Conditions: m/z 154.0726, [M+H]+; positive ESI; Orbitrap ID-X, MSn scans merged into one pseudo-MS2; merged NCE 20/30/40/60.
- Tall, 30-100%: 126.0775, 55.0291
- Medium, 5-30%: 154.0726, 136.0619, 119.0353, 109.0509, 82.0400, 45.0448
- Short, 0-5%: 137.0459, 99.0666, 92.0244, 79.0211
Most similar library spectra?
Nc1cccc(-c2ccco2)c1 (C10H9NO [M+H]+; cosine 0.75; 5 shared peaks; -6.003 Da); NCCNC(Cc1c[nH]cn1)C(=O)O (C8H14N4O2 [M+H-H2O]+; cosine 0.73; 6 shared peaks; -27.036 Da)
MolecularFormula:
C5H7N5O
Which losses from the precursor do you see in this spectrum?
H2O (water) to 136.0619; CO (carbon monoxide) to 126.0775; CH3NO (formamide (or NH3 + CO)) to 109.0509
Compound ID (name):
FAPy-adenine
Identify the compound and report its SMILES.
Nc1ncnc(N)c1NC=O
